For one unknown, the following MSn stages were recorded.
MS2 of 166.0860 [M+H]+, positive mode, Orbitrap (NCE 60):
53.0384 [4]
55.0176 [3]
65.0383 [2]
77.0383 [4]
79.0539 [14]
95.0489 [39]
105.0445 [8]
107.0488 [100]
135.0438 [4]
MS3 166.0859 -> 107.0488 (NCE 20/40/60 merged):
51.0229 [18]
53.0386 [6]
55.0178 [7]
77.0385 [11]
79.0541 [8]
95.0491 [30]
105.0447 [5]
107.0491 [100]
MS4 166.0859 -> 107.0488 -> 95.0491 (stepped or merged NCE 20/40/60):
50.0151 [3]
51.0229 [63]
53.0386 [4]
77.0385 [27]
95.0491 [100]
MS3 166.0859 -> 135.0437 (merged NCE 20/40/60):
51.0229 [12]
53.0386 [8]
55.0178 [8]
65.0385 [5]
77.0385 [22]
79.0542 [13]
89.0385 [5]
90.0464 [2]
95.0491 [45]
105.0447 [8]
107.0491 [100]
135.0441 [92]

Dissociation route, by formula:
C9H12NO2+ -(C2H5NO)-> C7H7O+ -(C)-> C6H7O+
C9H12NO2+ -(CH5N)-> C8H7O2+
Q: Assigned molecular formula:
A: C9H11NO2
Q: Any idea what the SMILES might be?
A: CNCc1ccc(C(=O)O)cc1
